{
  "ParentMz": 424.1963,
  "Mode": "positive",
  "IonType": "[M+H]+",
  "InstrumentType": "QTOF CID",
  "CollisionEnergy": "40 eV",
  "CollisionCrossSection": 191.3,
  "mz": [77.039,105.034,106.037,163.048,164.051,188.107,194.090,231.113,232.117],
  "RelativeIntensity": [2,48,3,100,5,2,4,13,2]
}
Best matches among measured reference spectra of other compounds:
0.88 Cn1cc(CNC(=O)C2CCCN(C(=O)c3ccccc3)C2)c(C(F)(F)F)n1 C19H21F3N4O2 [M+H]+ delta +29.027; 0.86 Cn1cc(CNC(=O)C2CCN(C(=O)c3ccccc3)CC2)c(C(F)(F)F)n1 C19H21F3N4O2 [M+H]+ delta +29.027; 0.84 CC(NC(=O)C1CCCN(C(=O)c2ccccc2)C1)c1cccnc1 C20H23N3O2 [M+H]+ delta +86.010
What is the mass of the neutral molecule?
423.1882
Possible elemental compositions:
C23H26FN5S (-0.6 ppm), C20H24F3N5O2 (+1.9 ppm), C14H29ClF3N5O4 (+7.1 ppm); 115 CHNOPSFCl formulas within 10 ppm
Which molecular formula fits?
C20H24F3N5O2
Which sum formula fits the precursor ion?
C20H25F3N5O2+
What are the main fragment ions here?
231.113 C13H15N2O2+; 194.090 C7H11F3N3+; 163.048 C6H6F3N2+; 105.034 C7H5O+
Which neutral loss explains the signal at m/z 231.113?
C7H10F3N3
List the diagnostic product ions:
105.034 = benzoyl
Identify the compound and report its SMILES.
CN(Cc1cn(C)nc1C(F)(F)F)C(=O)NC1CCCN(C(=O)c2ccccc2)C1
